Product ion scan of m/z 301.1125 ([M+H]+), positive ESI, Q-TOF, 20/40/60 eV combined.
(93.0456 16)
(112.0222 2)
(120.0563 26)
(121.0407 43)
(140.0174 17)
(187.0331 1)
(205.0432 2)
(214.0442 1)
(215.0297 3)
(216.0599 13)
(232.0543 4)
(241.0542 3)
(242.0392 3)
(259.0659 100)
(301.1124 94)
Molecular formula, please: C15H16N4OS
What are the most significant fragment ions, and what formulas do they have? 259.0659 C12H11N4OS+; 242.0392 C12H8N3OS+; 93.0456 C5H5N2+
Total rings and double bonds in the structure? 10
Connectivity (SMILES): Cc1csc2[nH]c(C=Cc3cncn3C(C)C)nc(=O)c12
